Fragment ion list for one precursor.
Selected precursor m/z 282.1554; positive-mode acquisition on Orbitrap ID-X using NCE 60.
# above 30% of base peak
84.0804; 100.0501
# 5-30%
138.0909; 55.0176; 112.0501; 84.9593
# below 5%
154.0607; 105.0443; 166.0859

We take [M+H]+, so the intact neutral weighs 282.1554 - 1.0073 = 281.1481 Da.
Note: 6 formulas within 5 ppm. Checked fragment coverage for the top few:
C7H20ClN9O +0.7 ppm, 81%
C12H27NO2S2 -0.7 ppm, 49%
C10H21F2N5S -1.6 ppm, 49%
C12H19N5O3 -2.4 ppm, 97%
C11H23NO7 +2.4 ppm, 49%
Preferred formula C12H19N5O3 -- -2.4 ppm, RDBE 6, strongest fragment support.
Fragment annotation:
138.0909 C8H12NO+, loss of C4H8N4O2
112.0501 C4H6N3O+, loss of C8H14N2O2
100.0501 C3H6N3O+, loss of C9H14N2O2
84.0804 C5H10N+, loss of C7H10N4O3; tetrahydropyridinium (piperidine type)
55.0176 C3H3O+, loss of C9H17N5O2
The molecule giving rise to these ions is Cn1cnn(CCC(=O)N2CCCCC2C(N)=O)c1=O (C12H19N5O3).
